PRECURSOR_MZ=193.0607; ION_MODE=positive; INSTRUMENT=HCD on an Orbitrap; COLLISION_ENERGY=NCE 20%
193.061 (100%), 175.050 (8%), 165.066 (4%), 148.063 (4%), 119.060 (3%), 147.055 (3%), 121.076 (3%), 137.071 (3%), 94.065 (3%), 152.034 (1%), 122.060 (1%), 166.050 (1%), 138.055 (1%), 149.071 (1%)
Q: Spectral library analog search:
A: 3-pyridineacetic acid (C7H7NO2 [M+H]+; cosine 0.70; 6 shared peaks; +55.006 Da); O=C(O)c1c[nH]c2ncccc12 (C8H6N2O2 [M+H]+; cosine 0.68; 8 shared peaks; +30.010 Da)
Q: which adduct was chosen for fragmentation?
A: [M+H]+
Q: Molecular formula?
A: C9H8N2O3
Q: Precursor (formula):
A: C9H9N2O3+
Q: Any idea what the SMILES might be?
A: OC(=O)c1ccc(-c2cnn(C)c2)o1
